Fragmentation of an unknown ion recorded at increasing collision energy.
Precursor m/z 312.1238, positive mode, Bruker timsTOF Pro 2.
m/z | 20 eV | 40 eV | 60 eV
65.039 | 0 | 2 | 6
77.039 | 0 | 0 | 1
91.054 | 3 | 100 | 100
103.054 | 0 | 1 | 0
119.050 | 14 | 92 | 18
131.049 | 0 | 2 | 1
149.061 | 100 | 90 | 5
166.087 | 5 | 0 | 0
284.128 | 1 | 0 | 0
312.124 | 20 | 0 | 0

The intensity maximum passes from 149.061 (C9H9O2+) at low energy to 91.054 (C7H7+) at high energy.
Q: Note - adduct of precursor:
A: [M+H]+
Q: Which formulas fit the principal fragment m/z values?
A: 149.061 C9H9O2+; 119.050 C8H7O+; 91.054 C7H7+
Q: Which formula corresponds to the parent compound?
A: C18H17NO4
Q: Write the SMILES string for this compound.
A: O=C(NCCc1ccc2c(c1)OCO2)C1Cc2ccccc2O1
